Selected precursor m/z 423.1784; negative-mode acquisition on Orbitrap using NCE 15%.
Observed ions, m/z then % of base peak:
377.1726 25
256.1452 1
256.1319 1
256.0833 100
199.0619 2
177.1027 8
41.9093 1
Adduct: [M+HCOO]-
Candidate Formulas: C20H22N6O2 (-0.6 ppm), C11H28ClFN6O5 (+2.2 ppm), C10H28FN6O6P (+2.6 ppm), C17H28F2N2O3S (+3.5 ppm), C18H35O2PS2 (-3.7 ppm); 42 CHNOPSFCl formulas within 5 ppm
Formula: C20H22N6O2
Fragments: 377.1726 C20H21N6O2-; 256.0833 C12H10N5O2-; 177.1027 C10H13N2O-
Smiles: Cc1cccc(C)c1NC(=O)CNC(=O)NCc1ccnc(-n2ccnc2)c1
